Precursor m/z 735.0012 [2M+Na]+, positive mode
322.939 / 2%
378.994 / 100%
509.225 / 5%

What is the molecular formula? C14H13ClN2O3S2. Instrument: Bruker timsTOF Pro 2. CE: 20 eV. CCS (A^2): 290.8.
